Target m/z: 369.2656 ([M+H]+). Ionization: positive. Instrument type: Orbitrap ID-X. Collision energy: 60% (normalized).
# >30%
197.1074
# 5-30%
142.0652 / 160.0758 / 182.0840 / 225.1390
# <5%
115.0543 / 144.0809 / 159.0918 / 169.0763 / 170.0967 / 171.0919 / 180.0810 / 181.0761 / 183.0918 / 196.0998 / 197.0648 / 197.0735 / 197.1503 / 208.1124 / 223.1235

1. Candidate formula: C22H32N4O
2. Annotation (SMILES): c1cccc2cc(CNCC(O)CN3CCCC3)c(N3CCCCC3)nc12
